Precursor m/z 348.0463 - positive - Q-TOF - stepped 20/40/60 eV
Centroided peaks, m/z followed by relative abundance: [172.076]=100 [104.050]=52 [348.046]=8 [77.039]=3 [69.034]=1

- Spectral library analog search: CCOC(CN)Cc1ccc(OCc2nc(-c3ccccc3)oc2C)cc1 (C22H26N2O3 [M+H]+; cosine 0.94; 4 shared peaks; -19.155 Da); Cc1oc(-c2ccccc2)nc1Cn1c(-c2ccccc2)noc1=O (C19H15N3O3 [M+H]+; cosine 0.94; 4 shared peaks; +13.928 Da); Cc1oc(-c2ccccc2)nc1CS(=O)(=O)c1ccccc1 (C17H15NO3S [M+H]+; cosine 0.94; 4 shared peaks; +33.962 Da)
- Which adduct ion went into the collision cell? [M+H]+
- Give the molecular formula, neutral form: C17H14ClNO3S
- Precursor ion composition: C17H15ClNO3S+
- Major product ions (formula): 172.076 C11H10NO+; 77.039 C6H5+
- Tentative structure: Cc1oc(-c2ccccc2)nc1CS(=O)(=O)c1cccc(Cl)c1
